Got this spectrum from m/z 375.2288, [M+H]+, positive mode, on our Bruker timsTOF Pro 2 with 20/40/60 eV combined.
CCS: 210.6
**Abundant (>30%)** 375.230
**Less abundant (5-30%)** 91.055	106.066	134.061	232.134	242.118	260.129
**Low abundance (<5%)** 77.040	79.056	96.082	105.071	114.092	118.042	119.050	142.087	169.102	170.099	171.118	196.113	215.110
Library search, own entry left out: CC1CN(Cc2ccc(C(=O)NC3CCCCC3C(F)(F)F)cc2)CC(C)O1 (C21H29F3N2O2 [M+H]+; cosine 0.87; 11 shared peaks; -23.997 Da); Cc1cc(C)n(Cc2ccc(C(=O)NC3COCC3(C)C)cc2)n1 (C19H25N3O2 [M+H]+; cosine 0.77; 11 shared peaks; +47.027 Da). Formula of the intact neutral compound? C21H30N2O4. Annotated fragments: 260.129 C15H18NO3+, 232.134 C14H18NO2+, 134.061 C8H8NO+, 106.066 C7H8N+, 91.055 C7H7+. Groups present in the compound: carboxylic acid; amide; tertiary amine; benzene ring; morpholine. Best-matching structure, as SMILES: CC1CN(Cc2ccc(C(=O)NC3CCC(C(=O)O)CC3)cc2)CC(C)O1. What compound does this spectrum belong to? 4-{4-[(2,6-dimethylmorpholin-4-yl)methyl]benzamido}cyclohexane-1-carboxylic acid.
